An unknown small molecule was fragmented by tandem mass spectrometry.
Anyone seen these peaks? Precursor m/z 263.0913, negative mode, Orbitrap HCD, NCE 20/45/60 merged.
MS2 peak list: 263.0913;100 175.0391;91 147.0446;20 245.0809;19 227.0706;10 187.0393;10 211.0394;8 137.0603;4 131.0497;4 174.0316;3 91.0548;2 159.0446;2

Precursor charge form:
[M-H]-
So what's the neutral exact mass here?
264.0998
Which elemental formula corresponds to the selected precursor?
C14H15O5-
Main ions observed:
245.0809 C14H13O4-; 227.0706 C14H11O3-; 187.0393 C11H7O3-; 175.0391 C10H7O3-; 147.0446 C9H7O2-
What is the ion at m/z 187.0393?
C11H7O3-
Which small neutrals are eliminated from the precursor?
H2O (water) to 245.0809; H4O2 (two waters) to 227.0706; C4H8O2 (C4H8O2) to 175.0391
What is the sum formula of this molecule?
C14H16O5
What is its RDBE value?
7
Class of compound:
Phenylpropanoids and polyketides > Coumarins and derivatives
State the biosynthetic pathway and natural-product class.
Shikimates and Phenylpropanoids > Coumarins
What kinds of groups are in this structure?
phenol, alcohol, benzene ring
Which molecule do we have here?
(+)-Peusedanol
Deduced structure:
CC(C)(O)C(O)Cc1cc2ccc(=O)oc2cc1O
